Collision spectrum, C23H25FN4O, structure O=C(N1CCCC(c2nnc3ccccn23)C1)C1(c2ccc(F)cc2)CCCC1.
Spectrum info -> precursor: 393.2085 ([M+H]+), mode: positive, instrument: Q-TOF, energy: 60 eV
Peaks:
large, above 30% of base peak: 109.0455 174.1034. medium, 5-30%: 163.0928 146.0723 203.1307 133.0648. small, below 5%: 94.0528 83.0296.
